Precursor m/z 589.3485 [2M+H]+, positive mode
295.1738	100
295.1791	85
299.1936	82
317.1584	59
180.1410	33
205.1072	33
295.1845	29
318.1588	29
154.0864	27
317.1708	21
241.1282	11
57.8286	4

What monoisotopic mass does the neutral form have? 294.1692
Predicted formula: C14H22N4O3
functional_groups: amide; alcohol; piperidine
Predicted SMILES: O=C(COCC1CC1)N1CCCC(O)(Cn2ccnn2)C1
Give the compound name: 2-(cyclopropylmethoxy)-1-{3-hydroxy-3-[(1H-1,2,3-triazol-1-yl)methyl]piperidin-1-yl}ethan-1-one
Instrument: Bruker timsTOF Pro 2
Collision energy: 40 eV
Collision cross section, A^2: 231.9
